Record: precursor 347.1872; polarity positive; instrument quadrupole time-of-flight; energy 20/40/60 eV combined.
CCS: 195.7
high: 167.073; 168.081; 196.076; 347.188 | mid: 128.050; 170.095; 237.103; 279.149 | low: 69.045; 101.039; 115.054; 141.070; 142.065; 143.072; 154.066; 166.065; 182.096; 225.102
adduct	[M+H]+
neutral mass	346.1794
precursor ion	C21H23N4O+
fragments	279.149 C18H19N2O+; 237.103 C15H13N2O+; 196.076 C13H10NO+; 170.095 C12H12N+; 168.081 C12H10N+; 167.073 C12H9N+; 128.050 C9H6N+; 69.045 C3H5N2+
formula	C21H22N4O
rdbe	13
groups	amide; benzene ring; pyridine; piperidine; imidazole
name	2-cyclopropyl-4-[4-(1H-imidazol-1-yl)piperidine-1-carbonyl]quinoline
smiles	O=C(c1cc(C2CC2)nc2ccccc12)N1CCC(n2ccnc2)CC1
